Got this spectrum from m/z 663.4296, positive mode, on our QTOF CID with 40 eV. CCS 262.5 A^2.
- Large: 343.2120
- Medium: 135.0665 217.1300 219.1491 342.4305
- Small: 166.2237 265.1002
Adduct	[2M+Na]+
Formula	C17H28N4O2
Name	1-{2-[(pyrrolidin-1-yl)methyl]pyrrolidin-1-yl}-2-[(1,3,5-trimethyl-1H-pyrazol-4-yl)oxy]ethan-1-one
Smiles	Cc1nn(C)c(C)c1OCC(=O)N1CCCC1CN1CCCC1
